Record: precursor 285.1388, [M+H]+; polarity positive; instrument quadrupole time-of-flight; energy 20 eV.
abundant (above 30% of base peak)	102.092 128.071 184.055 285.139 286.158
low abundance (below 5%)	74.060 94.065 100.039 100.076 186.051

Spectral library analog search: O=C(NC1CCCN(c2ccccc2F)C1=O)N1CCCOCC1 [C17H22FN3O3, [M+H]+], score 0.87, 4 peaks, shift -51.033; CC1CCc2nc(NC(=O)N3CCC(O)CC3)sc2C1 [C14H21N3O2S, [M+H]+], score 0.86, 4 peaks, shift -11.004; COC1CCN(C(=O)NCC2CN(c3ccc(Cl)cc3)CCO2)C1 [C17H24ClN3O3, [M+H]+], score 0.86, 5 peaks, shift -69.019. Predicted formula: C12H20N4O2S. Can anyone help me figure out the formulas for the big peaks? 184.055 C7H10N3OS+; 128.071 C6H10NO2+; 102.092 C5H12NO+. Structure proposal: CC(C)Cc1nnc(NC(=O)N(C)C2CCOC2)s1.
